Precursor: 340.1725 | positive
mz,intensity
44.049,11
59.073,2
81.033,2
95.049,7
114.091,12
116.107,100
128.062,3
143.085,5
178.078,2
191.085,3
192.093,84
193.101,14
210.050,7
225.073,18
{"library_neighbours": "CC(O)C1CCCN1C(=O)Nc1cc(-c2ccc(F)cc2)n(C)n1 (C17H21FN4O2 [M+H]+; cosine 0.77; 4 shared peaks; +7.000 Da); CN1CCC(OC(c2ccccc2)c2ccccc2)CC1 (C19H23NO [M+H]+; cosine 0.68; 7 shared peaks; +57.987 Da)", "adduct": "[M+H]+", "formula": "C21H25NOS", "precursor_ion": "C21H26NOS+", "smiles": "C1(OC2c3ccccc3CSc3ccc(C)cc32)CCN(C)CC1", "instrument": "Orbitrap ID-X", "collision_energy": "NCE 60%"}
